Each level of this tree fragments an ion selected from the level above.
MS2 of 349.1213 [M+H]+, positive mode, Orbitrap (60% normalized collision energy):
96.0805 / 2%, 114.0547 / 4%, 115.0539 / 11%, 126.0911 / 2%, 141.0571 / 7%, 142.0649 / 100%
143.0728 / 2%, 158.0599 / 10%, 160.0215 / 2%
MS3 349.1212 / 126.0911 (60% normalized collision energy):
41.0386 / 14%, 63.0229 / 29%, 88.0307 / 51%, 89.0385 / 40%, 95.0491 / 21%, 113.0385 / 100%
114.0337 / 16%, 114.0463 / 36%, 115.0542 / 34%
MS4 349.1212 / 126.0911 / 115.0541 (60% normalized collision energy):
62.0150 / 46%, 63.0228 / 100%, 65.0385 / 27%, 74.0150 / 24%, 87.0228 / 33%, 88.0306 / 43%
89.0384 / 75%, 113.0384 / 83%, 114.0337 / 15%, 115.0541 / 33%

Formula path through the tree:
C17H21N2O4S+, minus C10H9NO3S gives C7H12NO+
Which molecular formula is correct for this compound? C17H20N2O4S
Which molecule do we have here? 2-ethyl-1-[(7-methylquinolin-8-yl)sulfonyl]pyrrolidine-3-carboxylic acid
SMILES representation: CCC1C(C(=O)O)CCN1S(=O)(=O)c1c(C)ccc2cccnc12
